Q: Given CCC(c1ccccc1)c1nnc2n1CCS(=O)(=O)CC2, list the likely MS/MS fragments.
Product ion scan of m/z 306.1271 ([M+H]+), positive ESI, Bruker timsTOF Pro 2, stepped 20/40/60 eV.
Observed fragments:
s [> 30 %]: 91.055; 306.128 | m [5–30 %]: 212.119; 213.126; 226.134 | w [≤ 5 %]: 136.087; 185.095; 198.103; 214.133; 240.150; 277.089
